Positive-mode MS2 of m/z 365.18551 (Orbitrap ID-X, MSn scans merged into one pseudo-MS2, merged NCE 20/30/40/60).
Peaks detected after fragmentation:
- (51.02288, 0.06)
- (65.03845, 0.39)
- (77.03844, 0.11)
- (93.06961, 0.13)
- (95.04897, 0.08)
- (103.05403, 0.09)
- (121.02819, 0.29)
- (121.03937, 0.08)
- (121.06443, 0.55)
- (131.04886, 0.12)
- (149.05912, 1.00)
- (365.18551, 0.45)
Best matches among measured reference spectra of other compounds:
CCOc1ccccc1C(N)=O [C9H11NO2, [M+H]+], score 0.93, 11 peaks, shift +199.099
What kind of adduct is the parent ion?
[M+H]+
Formula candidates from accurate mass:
C19H28ClF3O (+0.4 ppm), C17H25ClN6O (+1.1 ppm), C22H24N2O3 (-1.3 ppm), C15H24N8OS (-3.1 ppm); 30 CHNOPSFCl formulas within 5 ppm
What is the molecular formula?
C22H24N2O3
Resolved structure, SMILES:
CCOc1ccccc1C(=O)Nc1ccc2c(c1)CCCN2C(=O)C1CC1
